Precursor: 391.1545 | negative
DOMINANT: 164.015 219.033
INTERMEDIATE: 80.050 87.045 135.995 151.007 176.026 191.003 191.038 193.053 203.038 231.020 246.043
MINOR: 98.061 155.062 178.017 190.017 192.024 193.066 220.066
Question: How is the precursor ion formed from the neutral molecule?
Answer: [M-H]-
Question: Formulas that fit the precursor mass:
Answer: C19H25ClN4O3 (+0.7 ppm), C19H27F3O3S (-3.9 ppm), C12H27F3N6OS2 (-5.6 ppm), C14H25FN6O4S (-6.2 ppm); 124 CHNOPSFCl formulas within 10 ppm
Question: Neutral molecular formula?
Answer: C19H25ClN4O3
Question: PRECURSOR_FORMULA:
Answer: C19H24ClN4O3-
Question: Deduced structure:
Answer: CCOCC1CN(C(=O)Nc2cnn(-c3ccc(Cl)cc3)c2CC)CCO1
Question: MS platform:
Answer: Bruker timsTOF Pro 2
Question: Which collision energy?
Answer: 40 eV
Question: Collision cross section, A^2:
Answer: 203.7
